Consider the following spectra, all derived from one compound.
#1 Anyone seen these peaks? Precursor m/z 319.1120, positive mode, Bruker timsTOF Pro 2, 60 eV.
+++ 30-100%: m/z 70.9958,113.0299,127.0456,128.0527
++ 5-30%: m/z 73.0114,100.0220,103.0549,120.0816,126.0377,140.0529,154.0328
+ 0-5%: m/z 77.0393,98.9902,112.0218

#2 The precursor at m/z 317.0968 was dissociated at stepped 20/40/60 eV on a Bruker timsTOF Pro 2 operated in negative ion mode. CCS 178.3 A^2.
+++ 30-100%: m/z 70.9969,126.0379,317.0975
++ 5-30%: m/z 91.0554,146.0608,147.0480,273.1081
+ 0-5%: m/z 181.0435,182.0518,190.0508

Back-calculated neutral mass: 318.1047 from 319.1120 as [M+H]+; 318.1041 from 317.0968 as [M-H]-.
Formula	C16H18N2O3S
Fragments	from the [M+H]+ precursor, 154.0328 C7H8NOS+, 128.0527 C6H10NS+, 127.0456 C6H9NS+, 126.0377 C6H8NS+, 113.0299 C5H7NS+
Smiles	C(c1ccccc1)C(NC(=O)c1sc(CC)nc1C)C(=O)O
